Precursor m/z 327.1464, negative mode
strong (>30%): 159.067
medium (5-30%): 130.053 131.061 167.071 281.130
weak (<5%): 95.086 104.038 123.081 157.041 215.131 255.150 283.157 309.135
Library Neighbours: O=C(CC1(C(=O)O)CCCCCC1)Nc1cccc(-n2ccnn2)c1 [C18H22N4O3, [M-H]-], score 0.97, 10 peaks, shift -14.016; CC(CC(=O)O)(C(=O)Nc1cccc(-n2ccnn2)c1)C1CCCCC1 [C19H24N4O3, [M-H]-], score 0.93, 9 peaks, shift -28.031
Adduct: [M-H]-
Candidate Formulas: C17H20N4O3 (+0.4 ppm), C11H21N8O2P (+3.6 ppm), C10H17FN10O2 (+5.1 ppm), C12H26FN2O5P (-8.1 ppm), C13H26ClFN2O4 (-8.6 ppm); 44 CHNOPSFCl formulas within 10 ppm
Formula: C17H20N4O3
Precursor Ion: C17H19N4O3-
Fragments: 167.071 C9H11O3-, 159.067 C8H7N4-, 123.081 C8H11O-, 95.086 C7H11-
Smiles: O=C(CC1(C(=O)O)CCCCC1)Nc1cccc(-n2ccnn2)c1
Instrument: Bruker timsTOF Pro 2
Collision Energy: 40 eV
Ccs: 181.8
